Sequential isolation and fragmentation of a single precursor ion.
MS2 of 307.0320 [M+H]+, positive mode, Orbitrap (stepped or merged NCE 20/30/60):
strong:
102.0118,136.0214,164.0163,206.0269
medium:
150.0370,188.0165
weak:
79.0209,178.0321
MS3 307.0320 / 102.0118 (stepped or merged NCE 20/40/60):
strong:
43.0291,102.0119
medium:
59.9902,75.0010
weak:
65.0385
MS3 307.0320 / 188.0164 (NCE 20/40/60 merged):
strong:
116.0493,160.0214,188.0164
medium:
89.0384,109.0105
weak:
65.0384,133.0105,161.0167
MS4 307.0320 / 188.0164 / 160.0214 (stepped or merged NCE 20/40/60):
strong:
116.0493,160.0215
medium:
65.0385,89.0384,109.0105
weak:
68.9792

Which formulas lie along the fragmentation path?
C12H11N4O2S2+, minus C10H7NO2S gives C2H4N3S+
C12H11N4O2S2+, minus C2H5N3OS gives C10H6NOS+, minus CO gives C9H6NS+
Q: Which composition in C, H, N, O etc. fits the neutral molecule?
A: C12H10N4O2S2
Q: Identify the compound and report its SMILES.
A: O=C(CC1Sc2ccccc2NC1=O)Nc1nncs1
